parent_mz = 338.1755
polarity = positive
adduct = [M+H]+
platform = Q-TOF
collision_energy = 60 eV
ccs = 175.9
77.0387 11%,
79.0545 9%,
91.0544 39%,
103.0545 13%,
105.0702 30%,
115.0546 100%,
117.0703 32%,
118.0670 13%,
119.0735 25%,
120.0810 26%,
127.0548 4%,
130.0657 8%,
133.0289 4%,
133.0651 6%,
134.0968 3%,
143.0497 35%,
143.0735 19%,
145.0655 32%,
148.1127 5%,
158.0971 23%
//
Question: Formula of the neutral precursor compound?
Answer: C21H23NO3
Question: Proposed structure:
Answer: C1(=O)OC(C)(C(=O)Nc2c(CC)cccc2CC)Cc2ccccc21
